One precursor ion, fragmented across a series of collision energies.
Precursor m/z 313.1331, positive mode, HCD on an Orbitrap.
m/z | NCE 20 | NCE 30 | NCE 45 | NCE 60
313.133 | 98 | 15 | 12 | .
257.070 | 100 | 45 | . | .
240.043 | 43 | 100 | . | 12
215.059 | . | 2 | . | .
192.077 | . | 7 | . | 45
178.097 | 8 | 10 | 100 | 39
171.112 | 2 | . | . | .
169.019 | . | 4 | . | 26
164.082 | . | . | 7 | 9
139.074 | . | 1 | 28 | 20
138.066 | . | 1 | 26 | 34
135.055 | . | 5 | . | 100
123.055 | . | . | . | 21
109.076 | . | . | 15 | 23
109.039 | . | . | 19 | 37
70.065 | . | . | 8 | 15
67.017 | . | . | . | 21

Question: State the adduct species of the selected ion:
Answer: [M+H]+
Question: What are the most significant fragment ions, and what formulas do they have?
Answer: 257.070 C9H13N4O3S+; 240.043 C9H10N3O3S+; 178.097 C9H12N3O+; 70.065 C4H8N+
Question: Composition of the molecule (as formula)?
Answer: C13H20N4O3S
Question: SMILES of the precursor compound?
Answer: CCC(C)NS(=O)(=O)c1c(C)[nH]c(C)c1-c1nnc(C)o1
Question: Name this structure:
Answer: N-(BUTAN-2-YL)-2,5-DIMETHYL-4-(5-METHYL-1,3,4-OXADIAZOL-2-YL)-1H-PYRROLE-3-SULFONAMIDE
